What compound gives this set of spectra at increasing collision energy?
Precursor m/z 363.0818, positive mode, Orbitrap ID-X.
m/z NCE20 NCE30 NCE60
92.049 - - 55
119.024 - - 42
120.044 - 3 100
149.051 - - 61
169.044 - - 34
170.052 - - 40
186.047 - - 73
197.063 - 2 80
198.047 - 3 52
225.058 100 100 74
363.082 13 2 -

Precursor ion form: [M+H]+. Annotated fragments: 225.058 C9H7F2N4O+, 198.047 C8H6F2N3O+, 197.063 C8H7F2N4+, 170.052 C7H6F2N3+. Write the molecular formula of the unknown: C17H13ClF2N4O. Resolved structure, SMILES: O=C(c1ccc2nnc(C(F)F)n2c1)N1CCC1c1ccc(Cl)cc1.
